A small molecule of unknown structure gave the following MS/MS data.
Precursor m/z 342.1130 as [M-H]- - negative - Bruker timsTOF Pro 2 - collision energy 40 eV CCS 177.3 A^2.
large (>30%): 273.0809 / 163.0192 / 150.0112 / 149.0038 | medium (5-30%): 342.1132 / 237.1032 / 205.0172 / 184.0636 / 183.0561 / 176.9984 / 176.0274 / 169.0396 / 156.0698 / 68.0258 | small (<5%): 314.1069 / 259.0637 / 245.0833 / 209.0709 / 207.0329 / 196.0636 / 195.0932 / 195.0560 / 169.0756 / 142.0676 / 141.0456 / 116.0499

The [M-H]- assignment implies a neutral mass of 342.1130 + 1.0073 = 343.1203 Da.
formula_candidates=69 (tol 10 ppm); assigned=C17H18ClN5O; error=+0.8 ppm; rdbe=11
Annotated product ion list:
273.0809 C15H14ClN2O-, loss of C2H3N3
237.1032 C15H13N2O-, loss of C2H4ClN3
169.0396 C10H5N2O-, loss of C7H12ClN3
150.0112 C8H5ClN-, loss of C9H12N4O
149.0038 C8H4ClN-, loss of C9H13N4O
The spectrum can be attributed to 3-chloro-2-{3-[(1H-1,2,3-triazol-1-yl)methyl]piperidine-1-carbonyl}-1H-indole, C17H18ClN5O, O=C(c1[nH]c2ccccc2c1Cl)N1CCCC(Cn2ccnn2)C1.
